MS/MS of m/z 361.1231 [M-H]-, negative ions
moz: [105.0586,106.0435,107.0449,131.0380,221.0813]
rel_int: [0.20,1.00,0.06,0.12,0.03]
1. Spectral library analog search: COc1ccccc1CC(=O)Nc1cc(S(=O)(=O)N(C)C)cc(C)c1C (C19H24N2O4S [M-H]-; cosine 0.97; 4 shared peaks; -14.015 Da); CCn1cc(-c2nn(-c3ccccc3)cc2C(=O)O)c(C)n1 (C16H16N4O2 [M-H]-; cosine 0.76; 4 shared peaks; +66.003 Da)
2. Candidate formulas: C18H19F5O2 (-0.4 ppm), C18H22N2O4S (+1.0 ppm), C17H20FN4O2P (-1.1 ppm), C15H23FN2O5S (-2.2 ppm), C9H27N6O3PS2 (-5.5 ppm); 102 CHNOPSFCl formulas within 10 ppm
3. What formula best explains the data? C18H22N2O4S
4. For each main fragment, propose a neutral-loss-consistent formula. 131.0380 C8H5NO-, 106.0435 C7H6O-, 105.0586 C7H7N-
5. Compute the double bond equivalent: 9
6. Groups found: amide; methoxy; sulfonamide; benzene ring
7. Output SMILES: COc1ccccc1CC(=O)Nc1cc(S(=O)(=O)N(C)C)ccc1C
8. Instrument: Bruker timsTOF Pro 2
9. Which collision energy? 60 eV
10. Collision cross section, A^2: 186.0
